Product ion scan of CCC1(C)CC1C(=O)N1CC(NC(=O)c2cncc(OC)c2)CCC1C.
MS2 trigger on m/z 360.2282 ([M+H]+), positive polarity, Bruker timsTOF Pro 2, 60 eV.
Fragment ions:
TALL: 69.0341, 98.0971, 108.0448, 136.0400, 153.0665. MEDIUM: 70.0653, 77.0392, 79.0541, 81.0703, 93.0220, 95.0368, 110.0612, 111.0807, 122.0602, 138.0550, 149.0727. SHORT: 78.0347, 96.0813, 177.0663, 233.1276.
